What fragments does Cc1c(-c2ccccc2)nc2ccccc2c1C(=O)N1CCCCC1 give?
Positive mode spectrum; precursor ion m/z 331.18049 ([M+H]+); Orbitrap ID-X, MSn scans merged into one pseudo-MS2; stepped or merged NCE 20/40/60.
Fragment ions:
Peak m/z:
220.11220,331.18037,217.08875,115.05412,216.08092,142.06505,218.09659,246.09144,140.04937,116.04935,204.08085,160.07562,214.06521,189.06987,215.07306,205.08865,89.03847,190.06514
int:
100,52,42,41,30,25,24,14,9,8,6,6,5,5,4,4,3,2
assignment:
C16H14N+,C22H23N2O+,C16H11N+,-,C16H10N+,C10H8N+,C16H12N+,C17H12NO+,C10H6N+,-,C15H10N+,-,C16H8N+,C15H9+,C16H9N+,C15H11N+,-,-
